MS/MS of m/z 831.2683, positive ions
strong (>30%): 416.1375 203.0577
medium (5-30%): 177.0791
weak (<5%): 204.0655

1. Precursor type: [2M+H]+
2. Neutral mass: 415.1314
3. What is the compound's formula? C19H21N5O4S
4. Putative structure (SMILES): CCC(CS(=O)(=O)c1ccccc1)NC(=O)c1cnn(-c2ccc(=O)[nH]n2)c1C
5. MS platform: Bruker timsTOF Pro 2
6. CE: 40 eV
7. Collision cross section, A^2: 281.1
